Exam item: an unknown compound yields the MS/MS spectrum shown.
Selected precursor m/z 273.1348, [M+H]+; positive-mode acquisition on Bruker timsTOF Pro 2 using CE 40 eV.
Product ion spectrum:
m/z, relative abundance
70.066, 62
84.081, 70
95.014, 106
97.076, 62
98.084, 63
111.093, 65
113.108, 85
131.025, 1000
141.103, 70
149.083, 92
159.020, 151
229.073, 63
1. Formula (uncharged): C14H16N4O2
2. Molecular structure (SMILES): CCN1CCN(c2oc(-c3ccco3)nc2C#N)CC1
3. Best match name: 5-(4-ethylpiperazin-1-yl)-2-(furan-2-yl)-1,3-oxazole-4-carbonitrile
